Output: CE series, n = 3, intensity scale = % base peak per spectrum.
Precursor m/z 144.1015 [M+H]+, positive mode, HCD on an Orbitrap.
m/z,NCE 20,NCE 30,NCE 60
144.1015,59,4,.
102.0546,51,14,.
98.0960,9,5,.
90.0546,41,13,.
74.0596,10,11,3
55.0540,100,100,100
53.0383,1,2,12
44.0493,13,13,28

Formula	C7H13NO2
Smiles	C1CC(N(C)CC(=O)O)C1
